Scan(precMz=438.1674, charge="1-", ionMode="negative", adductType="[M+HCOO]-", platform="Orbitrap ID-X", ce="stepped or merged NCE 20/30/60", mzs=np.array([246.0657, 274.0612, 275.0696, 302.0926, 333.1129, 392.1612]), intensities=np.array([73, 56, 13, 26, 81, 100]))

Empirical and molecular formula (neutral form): C22H23N3O4
Major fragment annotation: 392.1612 C22H22N3O4-, 302.0926 C18H12N3O2-, 274.0612 C16H8N3O2-
Give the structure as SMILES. c1ccc(Nc2ncnc3cc(OCCOC)c(OCCOC)cc23)cc1C#C
What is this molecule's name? Erlotinib
